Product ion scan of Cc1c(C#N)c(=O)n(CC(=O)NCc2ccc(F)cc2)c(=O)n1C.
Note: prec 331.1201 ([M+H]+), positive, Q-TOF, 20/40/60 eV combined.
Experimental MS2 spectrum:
109.0454;100 "C7H6F+", 178.0619;21, 206.0570;15 "C9H8N3O3+", 83.0300;7, 121.0404;4, 80.0139;3
